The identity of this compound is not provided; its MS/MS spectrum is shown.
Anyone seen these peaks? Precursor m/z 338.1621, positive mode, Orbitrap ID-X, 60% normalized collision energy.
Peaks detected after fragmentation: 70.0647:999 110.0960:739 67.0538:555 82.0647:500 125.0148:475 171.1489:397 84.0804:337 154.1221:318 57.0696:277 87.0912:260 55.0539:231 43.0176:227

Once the [M+H]+ adduct is accounted for, M = 338.1621 - 1.0073 = 337.1548 Da.
Elemental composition C17H24ClN3O2 (-2.6 ppm, RDBE 7), picked from 20 formulas within 5 ppm.
Fragment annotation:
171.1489 C9H19N2O+, loss of C8H6ClNO
154.1221 C9H16NO+, loss of C8H9ClN2O
125.0148 C7H6Cl+, loss of C10H19N3O2; chlorobenzyl
110.0960 C7H12N+, loss of C10H13ClN2O2
84.0804 C5H10N+, loss of C12H15ClN2O2
82.0647 C5H8N+, loss of C12H17ClN2O2
70.0647 C4H8N+, loss of C13H17ClN2O2; pyrrolinium (proline/pyrrolidine immonium)
67.0538 C5H7+, loss of C12H18ClN3O2
57.0696 C4H9+, loss of C13H16ClN3O2; butyl cation
Suggested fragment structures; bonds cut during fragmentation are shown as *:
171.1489 *NC1CCN(C2CCOCC2)C1
154.1221 *C1CCN(C2CCOCC2)C1
125.0148 *Cc1ccc(Cl)cc1
70.0647 *C1CCN(*)C1
Result: 1-[(4-Chlorophenyl)methyl]-3-[1-(oxan-4-yl)pyrrolidin-3-yl]urea | C17H24ClN3O2 | O=C(NCc1ccc(Cl)cc1)NC1CCN(C2CCOCC2)C1
Be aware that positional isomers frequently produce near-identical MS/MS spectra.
